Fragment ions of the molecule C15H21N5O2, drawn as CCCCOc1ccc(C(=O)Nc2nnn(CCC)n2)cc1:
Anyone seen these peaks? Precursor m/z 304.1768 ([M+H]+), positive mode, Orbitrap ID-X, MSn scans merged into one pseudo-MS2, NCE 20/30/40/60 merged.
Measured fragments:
[51.023,2%]
[65.039,15%] C5H5+
[95.049,13%] C6H7O+
[111.044,4%]
[112.026,2%] C2H2N5O+
[121.029,100%] C7H5O2+
[151.112,5%] C10H15O+
[154.072,4%] C5H8N5O+
[161.096,3%] C11H13O+
[177.091,55%] C11H13O2+
[262.130,11%] C12H16N5O2+
[286.167,5%] C15H20N5O+
[304.177,57%] C15H22N5O2+
